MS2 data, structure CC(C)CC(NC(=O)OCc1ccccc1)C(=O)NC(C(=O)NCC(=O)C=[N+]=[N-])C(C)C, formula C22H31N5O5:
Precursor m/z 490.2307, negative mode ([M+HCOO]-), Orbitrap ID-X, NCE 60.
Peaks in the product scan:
Tall [>30%]:
155.0821 41.9981
Medium [5-30%]:
125.0717 70.0293 71.0134 141.0665 115.0874 211.1438 236.1393 98.0117
